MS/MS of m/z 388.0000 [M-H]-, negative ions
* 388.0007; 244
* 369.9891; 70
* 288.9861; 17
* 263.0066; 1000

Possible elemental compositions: C14H13ClFN3O3S2 (+0.5 ppm), C11H13F2NO8S2 (+5.7 ppm), C15H3ClF3N7O (+8.5 ppm), C11H14ClF6NOS2 (-9.5 ppm); 196 CHNOPSFCl formulas within 10 ppm. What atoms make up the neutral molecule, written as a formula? C14H13ClFN3O3S2. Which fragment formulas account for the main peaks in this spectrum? 369.9891 C14H10ClFN3O2S2-, 263.0066 C9H9ClFN2O2S-. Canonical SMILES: O=C(Cc1cscn1)Nc1cc(S(=O)(=O)NC2CC2)c(Cl)cc1F. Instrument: Bruker timsTOF Pro 2. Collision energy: 20 eV. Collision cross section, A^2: 187.2.
